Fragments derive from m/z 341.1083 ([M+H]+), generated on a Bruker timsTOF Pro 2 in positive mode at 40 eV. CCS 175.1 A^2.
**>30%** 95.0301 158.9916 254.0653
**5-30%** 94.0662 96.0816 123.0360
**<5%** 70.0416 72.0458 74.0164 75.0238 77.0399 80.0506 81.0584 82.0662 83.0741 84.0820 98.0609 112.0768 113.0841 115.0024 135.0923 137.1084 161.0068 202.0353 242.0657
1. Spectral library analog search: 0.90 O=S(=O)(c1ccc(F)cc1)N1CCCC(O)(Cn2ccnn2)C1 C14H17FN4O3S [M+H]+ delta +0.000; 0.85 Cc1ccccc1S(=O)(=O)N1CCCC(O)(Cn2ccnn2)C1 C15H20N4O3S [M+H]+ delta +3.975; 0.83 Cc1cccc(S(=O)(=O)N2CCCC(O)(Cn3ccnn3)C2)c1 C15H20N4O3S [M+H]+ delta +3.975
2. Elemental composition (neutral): C14H17FN4O3S
3. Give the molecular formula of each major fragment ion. 254.0653 C12H13FNO2S+, 242.0657 C11H13FNO2S+, 158.9916 C6H4FO2S+, 96.0816 C6H10N+, 95.0301 C6H4F+
4. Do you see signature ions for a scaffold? 84.0820 = tetrahydropyridinium (piperidine type)
5. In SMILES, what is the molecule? O=S(=O)(c1cccc(F)c1)N1CCCC(O)(Cn2ccnn2)C1
